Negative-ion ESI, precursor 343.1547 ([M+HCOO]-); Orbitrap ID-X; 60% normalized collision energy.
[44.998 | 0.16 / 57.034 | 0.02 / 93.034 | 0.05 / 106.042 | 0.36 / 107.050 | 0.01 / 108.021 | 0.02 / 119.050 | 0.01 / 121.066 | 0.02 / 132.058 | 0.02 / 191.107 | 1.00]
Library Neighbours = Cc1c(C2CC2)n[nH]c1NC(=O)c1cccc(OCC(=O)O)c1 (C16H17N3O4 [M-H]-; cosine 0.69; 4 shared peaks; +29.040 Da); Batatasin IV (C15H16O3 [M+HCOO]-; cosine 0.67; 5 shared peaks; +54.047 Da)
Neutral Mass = 298.1569
Formula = C19H22O3
Precursor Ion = C20H23O5-
Fragments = 191.107 C12H15O2-, 106.042 C7H6O-, 93.034 C6H5O-
Class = Linear diarylheptanoids
Smiles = O=C(CCCCc1ccc(O)cc1)CCc1ccc(O)cc1
Name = Acerogenin G
Reported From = Parthenocissus tricuspidata, Curcuma kwangsiensis, Acer maximowiczianum
